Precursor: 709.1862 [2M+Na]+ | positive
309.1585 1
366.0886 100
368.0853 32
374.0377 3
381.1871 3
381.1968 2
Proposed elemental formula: C16H19ClFNO4
Instrument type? Bruker timsTOF Pro 2
CE: 20 eV
CCS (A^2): 257.3
